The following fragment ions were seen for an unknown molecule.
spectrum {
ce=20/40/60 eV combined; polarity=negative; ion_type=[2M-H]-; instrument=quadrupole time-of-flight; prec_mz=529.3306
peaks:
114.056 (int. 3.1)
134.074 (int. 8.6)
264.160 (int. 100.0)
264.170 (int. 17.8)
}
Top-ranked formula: C15H23NO3
Structural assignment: CC(C)=CC1C(C(=O)NC2CC(C(=O)O)C2)C1(C)C
